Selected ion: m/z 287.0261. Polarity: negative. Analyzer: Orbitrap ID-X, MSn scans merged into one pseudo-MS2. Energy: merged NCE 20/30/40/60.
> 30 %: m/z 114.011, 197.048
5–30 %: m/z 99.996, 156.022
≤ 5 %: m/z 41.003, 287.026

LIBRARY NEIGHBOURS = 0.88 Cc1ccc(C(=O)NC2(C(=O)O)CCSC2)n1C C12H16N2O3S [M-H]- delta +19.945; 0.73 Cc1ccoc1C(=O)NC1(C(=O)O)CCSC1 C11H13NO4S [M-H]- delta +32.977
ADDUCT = [M-H]-
FORMULA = C11H13ClN2O3S
FRAGMENTS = 197.048 C9H10ClN2O-, 114.011 C5H5ClN-, 99.996 C4H3ClN-, 41.003 C2HO-
GROUPS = carboxylic acid; amide; thioether; aryl chloride
SMILES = Cn1cc(Cl)cc1C(=O)NC1(C(=O)O)CCSC1
